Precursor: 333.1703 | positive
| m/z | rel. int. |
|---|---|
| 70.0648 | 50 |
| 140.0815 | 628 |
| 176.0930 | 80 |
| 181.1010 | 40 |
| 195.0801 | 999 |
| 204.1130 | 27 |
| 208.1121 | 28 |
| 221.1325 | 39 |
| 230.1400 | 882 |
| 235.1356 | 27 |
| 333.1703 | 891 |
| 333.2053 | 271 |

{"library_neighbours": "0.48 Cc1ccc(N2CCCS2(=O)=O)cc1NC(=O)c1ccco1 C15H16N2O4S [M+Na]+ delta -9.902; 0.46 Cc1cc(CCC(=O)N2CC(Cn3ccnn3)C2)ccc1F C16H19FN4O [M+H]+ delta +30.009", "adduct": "[M+H]+", "formula": "C20H20N4O", "precursor_ion": "C20H21N4O+", "smiles": "Cc1ccc(-c2ccc(C(=O)N3CC(Cn4ccnn4)C3)cc2)cc1", "instrument": "Orbitrap ID-X", "collision_energy": "20% (normalized)"}
